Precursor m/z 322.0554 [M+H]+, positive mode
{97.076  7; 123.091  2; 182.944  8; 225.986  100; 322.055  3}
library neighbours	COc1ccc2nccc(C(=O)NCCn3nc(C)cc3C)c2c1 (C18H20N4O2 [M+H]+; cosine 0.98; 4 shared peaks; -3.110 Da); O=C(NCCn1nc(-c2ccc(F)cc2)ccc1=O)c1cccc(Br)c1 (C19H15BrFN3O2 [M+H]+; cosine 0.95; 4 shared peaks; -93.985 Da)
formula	C14H16BrN3O
precursor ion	C14H17BrN3O+
smiles	c1c(Br)cccc1C(=O)NCCn1nc(C)cc1C
name	3-bromo-N-[2-(3,5-dimethyl-1H-pyrazol-1-yl)ethyl]benzamide
instrument	Orbitrap ID-X
collision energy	NCE 30%
